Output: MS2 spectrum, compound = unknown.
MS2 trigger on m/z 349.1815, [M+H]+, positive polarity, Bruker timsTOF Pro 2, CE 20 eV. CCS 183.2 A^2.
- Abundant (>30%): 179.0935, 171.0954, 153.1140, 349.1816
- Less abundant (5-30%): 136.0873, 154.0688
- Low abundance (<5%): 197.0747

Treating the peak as [M+H]+ leaves a neutral of 349.1815 - 1.0073 = 348.1742 Da.
Elemental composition C16H24N6OS (+2.9 ppm, RDBE 8), picked from 46 formulas within 10 ppm.
Product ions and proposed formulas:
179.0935 C8H11N4O+, loss of C8H14N2S
171.0954 C8H15N2S+, loss of C8H10N4O
154.0688 C8H12NS+, loss of C8H13N5O
153.1140 C7H13N4+, loss of C9H12N2OS
136.0873 C7H10N3+, loss of C9H15N3OS
Fragment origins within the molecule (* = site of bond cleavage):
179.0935 *C(=O)NC1CCCn2nc(C)nc21
171.0954 *NCc1csc(C(C)(C)C)n1
154.0688 *Cc1csc(C(C)(C)C)n1
153.1140 *NC1CCCn2nc(C)nc21
Formula C16H24N6OS - structure Cc1nc2n(n1)CCCC2NC(=O)NCc1csc(C(C)(C)C)n1.
